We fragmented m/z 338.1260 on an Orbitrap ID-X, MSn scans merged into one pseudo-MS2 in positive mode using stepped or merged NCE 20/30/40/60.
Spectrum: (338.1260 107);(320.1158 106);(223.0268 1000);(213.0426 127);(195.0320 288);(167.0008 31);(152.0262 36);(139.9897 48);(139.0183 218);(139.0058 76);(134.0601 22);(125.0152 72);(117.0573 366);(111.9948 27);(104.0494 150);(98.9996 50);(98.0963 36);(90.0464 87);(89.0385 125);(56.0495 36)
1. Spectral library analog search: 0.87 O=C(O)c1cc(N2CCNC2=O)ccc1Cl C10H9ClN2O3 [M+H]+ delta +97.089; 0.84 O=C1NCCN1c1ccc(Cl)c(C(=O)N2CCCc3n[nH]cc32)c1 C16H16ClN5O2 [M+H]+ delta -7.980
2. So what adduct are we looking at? [M+H]+
3. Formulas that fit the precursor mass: C14H16FN5O4 (+0.3 ppm), C12H18F3N5OS (+0.9 ppm), C16H20ClN3O3 (-1.8 ppm); 30 CHNOPSFCl formulas within 5 ppm
4. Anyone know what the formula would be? C16H20ClN3O3
5. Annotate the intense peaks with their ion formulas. 320.1158 C16H19ClN3O2+, 223.0268 C10H8ClN2O2+, 213.0426 C9H10ClN2O2+, 195.0320 C9H8ClN2O+, 139.0058 C6H4ClN2+, 125.0152 C7H6Cl+, 117.0573 C8H7N+, 104.0494 C7H6N+
6. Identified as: 1-[4-chloro-3-(3-hydroxy-4-methylpiperidine-1-carbonyl)phenyl]imidazolidin-2-one
7. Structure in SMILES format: CC1CCN(C(=O)c2cc(N3CCNC3=O)ccc2Cl)CC1O
